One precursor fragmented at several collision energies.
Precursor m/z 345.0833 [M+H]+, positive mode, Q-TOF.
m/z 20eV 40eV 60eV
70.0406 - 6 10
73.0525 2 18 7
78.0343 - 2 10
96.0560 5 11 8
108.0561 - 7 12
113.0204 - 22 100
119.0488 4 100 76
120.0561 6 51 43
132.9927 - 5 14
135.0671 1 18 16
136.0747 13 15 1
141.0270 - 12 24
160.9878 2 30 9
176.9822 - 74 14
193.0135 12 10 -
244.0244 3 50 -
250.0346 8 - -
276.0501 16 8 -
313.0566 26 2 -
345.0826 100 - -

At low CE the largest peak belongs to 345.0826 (C13H15F2N4O3S+); by high CE, 113.0204 (C6H3F2+) is largest.
1. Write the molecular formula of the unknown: C13H14F2N4O3S
2. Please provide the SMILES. COC1CC(c2ncn[nH]2)N(S(=O)(=O)c2cccc(F)c2F)C1
